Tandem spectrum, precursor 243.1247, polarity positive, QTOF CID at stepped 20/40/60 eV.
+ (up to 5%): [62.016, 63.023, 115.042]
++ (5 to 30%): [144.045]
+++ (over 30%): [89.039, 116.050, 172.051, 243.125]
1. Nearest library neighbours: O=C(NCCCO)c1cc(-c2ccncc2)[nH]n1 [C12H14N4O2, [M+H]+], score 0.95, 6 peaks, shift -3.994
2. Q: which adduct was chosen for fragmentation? [M+H]+
3. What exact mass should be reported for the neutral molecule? 242.1168
4. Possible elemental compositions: C13H14N4O (+2.7 ppm), C12H19ClN2O (-4.8 ppm), C8H20FN2O3P (-8.8 ppm); 13 CHNOPSFCl formulas within 10 ppm
5. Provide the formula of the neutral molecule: C13H14N4O
6. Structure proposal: O=C(NCC1CC1)c1cc(-c2ccncc2)[nH]n1
